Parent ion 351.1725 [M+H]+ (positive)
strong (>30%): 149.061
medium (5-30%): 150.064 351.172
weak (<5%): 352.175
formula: C18H23FN2O4
groups: amide; tertiary amine; benzene ring; morpholine; pyrrolidine
smiles: O=C(C1CC(F)CN1Cc1ccc2c(c1)OCCO2)N1CCOCC1
instrument: Bruker timsTOF Pro 2
collision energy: 20 eV
ccs: 177.2
